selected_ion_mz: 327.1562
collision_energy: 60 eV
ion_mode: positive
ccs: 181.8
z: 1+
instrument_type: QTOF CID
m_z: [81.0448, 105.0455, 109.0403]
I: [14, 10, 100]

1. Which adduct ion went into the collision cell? [M+H]+
2. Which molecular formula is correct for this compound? C16H18N6O2
3. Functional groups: amide; pyridine; imidazole
4. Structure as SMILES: CC(C)C(NC(=O)c1cn(C)cn1)c1nc(-c2cccnc2)no1
5. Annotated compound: 1-methyl-N-{2-methyl-1-[3-(pyridin-3-yl)-1,2,4-oxadiazol-5-yl]propyl}-1H-imidazole-4-carboxamide
